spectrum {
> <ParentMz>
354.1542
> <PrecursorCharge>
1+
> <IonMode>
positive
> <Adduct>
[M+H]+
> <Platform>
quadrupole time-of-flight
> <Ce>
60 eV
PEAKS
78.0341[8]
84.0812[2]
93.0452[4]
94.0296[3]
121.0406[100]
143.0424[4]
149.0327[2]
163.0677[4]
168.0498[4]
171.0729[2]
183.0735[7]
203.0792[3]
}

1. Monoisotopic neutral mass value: 353.1463
2. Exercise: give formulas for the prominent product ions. 121.0406 C6H5N2O+; 93.0452 C5H5N2+; 78.0341 C5H4N+
3. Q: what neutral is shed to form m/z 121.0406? C10H14F3N3
4. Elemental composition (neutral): C16H18F3N5O
5. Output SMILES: c1cncc(NC(=O)N(C)CC2CCc3nc(C(F)(F)F)cn3C2)c1
6. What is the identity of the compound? 3-methyl-1-(pyridin-3-yl)-3-{[2-(trifluoromethyl)-5H,6H,7H,8H-imidazo[1,2-a]pyridin-6-yl]methyl}urea
